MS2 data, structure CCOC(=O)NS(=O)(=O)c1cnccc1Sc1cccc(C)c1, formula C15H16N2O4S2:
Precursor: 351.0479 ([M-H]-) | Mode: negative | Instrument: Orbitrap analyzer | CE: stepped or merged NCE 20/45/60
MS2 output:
| m/z | rel. int. | ion |
|---|---|---|
| 41.9980 | 12 | CNO- |
| 108.9986 | 8 | C5H3NS- |
| 123.0267 | 73 | C7H7S- |
| 124.9934 | 7 | C5H3NOS- |
| 172.9602 | 6 | C5H3NO2S2- |
| 198.0373 | 4 | C12H8NS- |
| 198.9808 | 11 | C6H3N2O4S- |
| 216.0479 | 6 |  |
| 279.0257 | 3 | C12H11N2O2S2- |
| 305.0052 | 5 | C13H9N2O3S2- |
| 351.0466 | 100 | C15H15N2O4S2- |
